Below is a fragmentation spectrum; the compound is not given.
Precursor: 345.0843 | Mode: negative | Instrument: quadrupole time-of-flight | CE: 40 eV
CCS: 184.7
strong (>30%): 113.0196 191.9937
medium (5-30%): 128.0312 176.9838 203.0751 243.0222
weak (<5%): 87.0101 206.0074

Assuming [M-H]-, subtracting the adduct gives 345.0843 + 1.0073 = 346.0916 Da for the neutral.
Of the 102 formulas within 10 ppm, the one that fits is C13H16F2N4O3S (+1.3 ppm, RDBE 7).
Breaking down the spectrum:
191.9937 C6H4F2NO2S-, loss of C7H11N3O
176.9838 C6H3F2O2S-, loss of C7H12N4O
Suggested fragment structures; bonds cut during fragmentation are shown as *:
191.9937 *NS(=O)(=O)c1ccc(F)c(F)c1
176.9838 *S(=O)(=O)c1ccc(F)c(F)c1
The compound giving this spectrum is 3,4-difluoro-N-{[1-(2-hydroxybutyl)-1H-1,2,3-triazol-4-yl]methyl}benzene-1-sulfonamide, C13H16F2N4O3S, SMILES CCC(O)Cn1cc(CNS(=O)(=O)c2ccc(F)c(F)c2)nn1.
